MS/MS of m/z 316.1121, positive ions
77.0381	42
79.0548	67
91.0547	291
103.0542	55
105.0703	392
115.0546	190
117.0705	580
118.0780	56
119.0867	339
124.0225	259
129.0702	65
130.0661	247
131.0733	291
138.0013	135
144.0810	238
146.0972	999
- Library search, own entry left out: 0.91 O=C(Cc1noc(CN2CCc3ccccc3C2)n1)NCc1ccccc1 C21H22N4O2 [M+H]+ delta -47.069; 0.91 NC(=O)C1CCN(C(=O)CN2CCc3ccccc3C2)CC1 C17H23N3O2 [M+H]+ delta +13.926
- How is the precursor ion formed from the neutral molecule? [M+H]+
- Possible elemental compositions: C16H17N3O2S (+2.1 ppm), C9H20ClFN5O2P (+6.7 ppm), C9H22N3O5PS (+9.7 ppm); 48 CHNOPSFCl formulas within 10 ppm
- Which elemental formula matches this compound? C16H17N3O2S
- Peak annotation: 146.0972 C10H12N+, 131.0733 C9H9N+, 119.0867 C9H11+, 117.0705 C9H9+, 105.0703 C8H9+
- Mass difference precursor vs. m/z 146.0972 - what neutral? C6H6N2O2S
- Any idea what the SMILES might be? NC(=O)c1ccsc1NC(=O)CN1CCc2ccccc2C1
- Instrument: Bruker timsTOF Pro 2
- CE: 60 eV
- CCS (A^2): 176.5
